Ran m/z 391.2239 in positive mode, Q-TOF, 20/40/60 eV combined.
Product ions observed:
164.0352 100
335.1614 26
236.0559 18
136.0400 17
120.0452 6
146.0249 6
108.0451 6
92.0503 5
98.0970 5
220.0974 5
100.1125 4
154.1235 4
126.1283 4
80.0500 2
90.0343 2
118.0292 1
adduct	[M+H]+
neutral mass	390.2155
precursor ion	C21H31N2O5+
fragments	335.1614 C17H23N2O5+, 236.0559 C11H10NO5+, 164.0352 C8H6NO3+, 146.0249 C8H4NO2+, 136.0400 C7H6NO2+, 120.0452 C7H6NO+, 108.0451 C6H6NO+, 92.0503 C6H6N+
neutral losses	C4H8 (butene) to 335.1614
formula	C21H30N2O5
rdbe	8
groups	ester; amide; carbamate; benzene ring; piperidine
name	1-(4-methylpiperidin-1-yl)-1-oxopropan-2-yl 3-{[(tert-butoxy)carbonyl]amino}benzoate
smiles	CC1CCN(C(=O)C(C)OC(=O)c2cccc(NC(=O)OC(C)(C)C)c2)CC1
